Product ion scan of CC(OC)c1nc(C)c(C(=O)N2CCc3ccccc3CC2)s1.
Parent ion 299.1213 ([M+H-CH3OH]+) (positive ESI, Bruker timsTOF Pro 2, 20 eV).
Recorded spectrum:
299.121 = 1.00 <C17H19N2OS+>
126.037 = 0.93 <C6H8NS+>
146.096 = 0.47 <C10H12N+>
172.075 = 0.21 <C11H10NO+>
145.088 = 0.06 <C10H11N+>
271.125 = 0.05 <C16H19N2S+>
172.112 = 0.05
129.070 = 0.05 <C10H9+>
152.017 = 0.04 <C7H6NOS+>
154.032 = 0.04 <C7H8NOS+>
144.082 = 0.03 <C10H10N+>
CCS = 166.5
